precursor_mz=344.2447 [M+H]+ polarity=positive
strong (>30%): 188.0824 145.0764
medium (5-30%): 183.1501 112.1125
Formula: C19H29N5O
Smiles: CN(C)CCC1CCN(C(=O)NCc2nc3ccccc3n2C)CC1
Instrument: Bruker timsTOF Pro 2
Collision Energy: 40 eV
Ccs: 190.1
